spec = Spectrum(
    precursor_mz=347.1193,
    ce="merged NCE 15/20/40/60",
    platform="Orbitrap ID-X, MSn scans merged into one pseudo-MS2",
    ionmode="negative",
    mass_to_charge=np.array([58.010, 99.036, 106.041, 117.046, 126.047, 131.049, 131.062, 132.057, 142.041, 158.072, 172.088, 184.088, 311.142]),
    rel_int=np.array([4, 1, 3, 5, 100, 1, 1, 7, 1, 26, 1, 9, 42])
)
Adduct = [M+Cl]-
Formula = C16H17FN6
Smiles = Cc1ncnc(N2CCN(c3nc4ccccc4[nH]3)CC2)c1F
